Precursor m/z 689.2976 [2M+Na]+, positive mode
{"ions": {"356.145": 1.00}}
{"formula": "C19H21F2NO2", "instrument": "Bruker timsTOF Pro 2", "collision_energy": "20/40/60 eV combined", "ccs": "260.1"}
